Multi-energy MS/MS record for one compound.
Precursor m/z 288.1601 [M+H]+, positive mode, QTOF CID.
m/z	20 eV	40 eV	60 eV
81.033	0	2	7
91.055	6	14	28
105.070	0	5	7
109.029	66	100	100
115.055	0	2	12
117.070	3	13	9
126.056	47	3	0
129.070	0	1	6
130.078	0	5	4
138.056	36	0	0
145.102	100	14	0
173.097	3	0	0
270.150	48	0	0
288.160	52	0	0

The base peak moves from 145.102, C11H13+, at the lowest energy to 109.029, C6H5O2+, at the highest.
Fragments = 270.150 C17H20NO2+; 145.102 C11H13+; 138.056 C7H8NO2+; 126.056 C6H8NO2+; 117.070 C9H9+; 115.055 C9H7+; 109.029 C6H5O2+; 91.055 C7H7+
Formula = C17H21NO3
Smiles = Cc1ccoc1C(=O)NCC(C)(CO)Cc1ccccc1
